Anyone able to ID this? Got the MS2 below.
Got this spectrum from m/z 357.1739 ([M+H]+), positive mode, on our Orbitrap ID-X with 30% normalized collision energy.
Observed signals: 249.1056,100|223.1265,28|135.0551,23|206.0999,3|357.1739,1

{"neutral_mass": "356.1671", "precursor_ion": "C19H25N4OS+", "fragments": "249.1056 C13H17N2OS+, 223.1265 C12H19N2S+, 135.0551 C7H7N2O+", "formula": "C19H24N4OS", "rdbe": "10", "groups": "urea; pyridine; piperidine; thiazole", "smiles": "C1(c2nc3c(s2)CCCC3)CCN(C(=O)NCc2ccncc2)CC1"}
